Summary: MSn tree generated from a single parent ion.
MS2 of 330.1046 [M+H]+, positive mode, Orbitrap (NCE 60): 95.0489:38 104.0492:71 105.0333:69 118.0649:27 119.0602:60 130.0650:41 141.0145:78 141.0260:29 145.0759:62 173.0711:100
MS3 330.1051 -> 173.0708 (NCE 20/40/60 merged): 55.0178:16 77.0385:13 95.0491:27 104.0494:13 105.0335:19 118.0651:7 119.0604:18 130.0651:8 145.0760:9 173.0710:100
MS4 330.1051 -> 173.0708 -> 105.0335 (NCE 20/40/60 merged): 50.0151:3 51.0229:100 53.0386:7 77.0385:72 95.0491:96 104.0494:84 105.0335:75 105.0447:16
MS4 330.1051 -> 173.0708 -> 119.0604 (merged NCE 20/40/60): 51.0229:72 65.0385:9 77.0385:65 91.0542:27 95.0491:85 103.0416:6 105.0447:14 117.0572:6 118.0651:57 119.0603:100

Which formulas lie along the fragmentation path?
C17H14F2N3O2+ -(C7H5F2NO)-> C10H9N2O+ -(C3H4N2)-> C7H5O+
C17H14F2N3O2+ -(C7H5F2NO)-> C10H9N2O+ -(C3H2O)-> C7H7N2+
{"formula": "C17H13F2N3O2", "smiles": "o1c(CCNC(=O)c2ccc(F)c(F)c2)nnc1-c1ccccc1"}
